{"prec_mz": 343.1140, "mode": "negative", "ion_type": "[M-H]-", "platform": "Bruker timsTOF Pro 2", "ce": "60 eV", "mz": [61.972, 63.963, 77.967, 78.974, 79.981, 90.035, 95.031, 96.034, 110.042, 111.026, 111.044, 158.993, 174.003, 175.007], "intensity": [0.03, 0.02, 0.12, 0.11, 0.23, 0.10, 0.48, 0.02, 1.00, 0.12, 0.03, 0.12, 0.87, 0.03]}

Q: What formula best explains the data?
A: C15H21FN2O4S
Q: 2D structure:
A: CC1CN(C(=O)CCCNS(=O)(=O)c2ccc(F)cc2)CCO1
